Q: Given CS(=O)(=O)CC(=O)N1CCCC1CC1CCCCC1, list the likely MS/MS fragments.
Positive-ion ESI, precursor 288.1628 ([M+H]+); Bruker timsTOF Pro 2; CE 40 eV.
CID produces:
BEGIN PEAKS
mz[67.0552]=19 C5H7+
mz[69.0708]=4 C5H9+
mz[77.0396]=3 C6H5+
mz[78.9856]=18 CH3O2S+
mz[79.0550]=10 C6H7+
mz[81.0708]=38 C6H9+
mz[83.0865]=12 C6H11+
mz[85.0536]=2 C4H7NO+
mz[91.0553]=2 C7H7+
mz[93.0708]=9 C7H9+
mz[95.0863]=100 C7H11+
mz[109.1019]=33 C8H13+
mz[113.0843]=7 C6H11NO+
mz[120.9959]=13 C3H5O3S+
mz[138.0226]=6 C3H8NO3S+
mz[150.0225]=5 C4H8NO3S+
mz[168.1758]=8 C11H22N+
mz[194.1548]=5 C12H20NO+
END PEAKS
CCS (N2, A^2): 171.3
